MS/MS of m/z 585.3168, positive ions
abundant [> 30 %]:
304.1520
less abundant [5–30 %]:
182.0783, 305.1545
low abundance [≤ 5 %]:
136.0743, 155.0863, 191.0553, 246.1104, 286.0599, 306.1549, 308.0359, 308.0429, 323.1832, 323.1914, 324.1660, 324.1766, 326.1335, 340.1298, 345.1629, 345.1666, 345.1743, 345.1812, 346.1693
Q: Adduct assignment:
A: [2M+Na]+
Q: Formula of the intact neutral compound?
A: C15H23NO4
Q: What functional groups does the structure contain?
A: carboxylic acid; amide
Q: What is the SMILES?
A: O=C(O)CN(C(=O)CC1=CCCCC1)C1CCOCC1
Q: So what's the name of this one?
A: 2-[2-(cyclohex-1-en-1-yl)-N-(oxan-4-yl)acetamido]acetic acid
Q: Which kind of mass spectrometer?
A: Bruker timsTOF Pro 2
Q: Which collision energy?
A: stepped 20/40/60 eV
Q: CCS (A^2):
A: 242.7
